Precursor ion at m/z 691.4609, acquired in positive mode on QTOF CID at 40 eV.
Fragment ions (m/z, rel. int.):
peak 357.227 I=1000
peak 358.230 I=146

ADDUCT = [2M+Na]+
FORMULA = C18H30N4O2
PRECURSOR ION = C36H60N8NaO4+
FRAGMENTS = 357.227 C18H30N4NaO2+
